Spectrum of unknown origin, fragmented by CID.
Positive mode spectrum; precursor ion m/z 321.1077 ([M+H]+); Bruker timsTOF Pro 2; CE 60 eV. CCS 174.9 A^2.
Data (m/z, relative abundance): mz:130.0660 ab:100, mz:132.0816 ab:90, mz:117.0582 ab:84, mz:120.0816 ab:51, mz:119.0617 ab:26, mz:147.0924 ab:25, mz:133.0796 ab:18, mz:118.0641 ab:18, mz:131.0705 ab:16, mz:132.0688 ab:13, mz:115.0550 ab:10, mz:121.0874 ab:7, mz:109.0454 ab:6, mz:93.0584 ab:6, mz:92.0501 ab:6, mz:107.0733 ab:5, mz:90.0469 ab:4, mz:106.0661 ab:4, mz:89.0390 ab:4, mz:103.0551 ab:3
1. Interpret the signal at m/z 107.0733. C7H9N+
2. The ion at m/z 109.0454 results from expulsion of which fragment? C9H12N2O2S
3. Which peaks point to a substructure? 109.0454 = fluorobenzyl
4. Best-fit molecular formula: C16H17FN2O2S
5. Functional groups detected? sulfonamide; benzene ring; pyridine; aryl fluoride
6. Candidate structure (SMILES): Cc1cc(S(=O)(=O)NC2CCc3ncccc3C2)ccc1F
